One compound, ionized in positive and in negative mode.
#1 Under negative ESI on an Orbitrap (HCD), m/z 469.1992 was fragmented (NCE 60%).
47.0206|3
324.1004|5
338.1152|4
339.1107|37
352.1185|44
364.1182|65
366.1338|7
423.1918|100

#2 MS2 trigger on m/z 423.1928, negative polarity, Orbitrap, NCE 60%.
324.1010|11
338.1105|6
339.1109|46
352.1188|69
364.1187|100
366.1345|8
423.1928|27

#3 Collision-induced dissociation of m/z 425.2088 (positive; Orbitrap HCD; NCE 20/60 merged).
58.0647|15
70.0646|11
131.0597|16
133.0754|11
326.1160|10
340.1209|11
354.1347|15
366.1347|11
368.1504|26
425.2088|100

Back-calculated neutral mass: 424.2010 from 469.1992 as [M+HCOO]-; 424.2001 from 423.1928 as [M-H]-; 424.2015 from 425.2088 as [M+H]+.
Formula	C25H24N6O
Fragments	from the [M+HCOO]- precursor, 423.1918 C25H23N6O-
Smiles	c1(-c2nc3ccc(-c4nc5ccc(N6CCN(C)CC6)cc5[nH]4)cc3[nH]2)cccc(O)c1
Name	meta-Hoechst
